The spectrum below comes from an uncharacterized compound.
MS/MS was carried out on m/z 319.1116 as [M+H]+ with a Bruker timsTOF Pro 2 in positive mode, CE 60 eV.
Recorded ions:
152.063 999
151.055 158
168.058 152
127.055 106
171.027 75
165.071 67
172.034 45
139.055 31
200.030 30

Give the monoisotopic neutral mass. 318.1038. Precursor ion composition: C16H19N2O3S+. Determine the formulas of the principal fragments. 171.027 C11H7S+; 152.063 C12H8+; 151.055 C12H7+. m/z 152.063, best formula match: C12H8+. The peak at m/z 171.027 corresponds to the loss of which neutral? C5H12N2O3. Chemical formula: C16H18N2O3S. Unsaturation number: 9. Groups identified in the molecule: amide, sulfonamide, benzene ring. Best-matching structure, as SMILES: CNC(=O)CN(C)S(=O)(=O)c1ccccc1-c1ccccc1.
